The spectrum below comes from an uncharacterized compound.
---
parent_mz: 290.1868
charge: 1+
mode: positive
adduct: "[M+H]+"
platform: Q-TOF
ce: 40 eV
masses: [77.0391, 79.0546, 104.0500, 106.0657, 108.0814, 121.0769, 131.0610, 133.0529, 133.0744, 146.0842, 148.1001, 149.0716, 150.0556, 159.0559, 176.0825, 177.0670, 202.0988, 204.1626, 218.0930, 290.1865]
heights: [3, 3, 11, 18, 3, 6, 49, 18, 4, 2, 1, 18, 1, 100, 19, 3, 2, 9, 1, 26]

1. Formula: C16H23N3O2
2. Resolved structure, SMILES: Cc1c(C(=O)NC(CO)CC(C)(C)C)ccc2cncn12
